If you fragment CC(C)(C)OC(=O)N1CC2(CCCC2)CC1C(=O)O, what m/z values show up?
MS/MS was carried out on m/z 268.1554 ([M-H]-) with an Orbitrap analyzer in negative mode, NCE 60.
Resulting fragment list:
40.0187 64 C2H2N-
57.0340 128 C3H5O-
73.0652 81 C4H9O-
122.0968 38 C8H12N-
166.0863 85 C9H12NO2-
168.1020 999 C9H14NO2-
